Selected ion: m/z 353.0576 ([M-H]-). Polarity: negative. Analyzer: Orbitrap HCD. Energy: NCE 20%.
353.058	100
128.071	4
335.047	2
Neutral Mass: 354.0650
Formula: C15H16Cl2N4O2
Fragments: 128.071 C6H10NO2-
Rdbe: 9
Smiles: NC(=O)C1(CNc2cnc3cc(Cl)c(Cl)cc3n2)CCOCC1
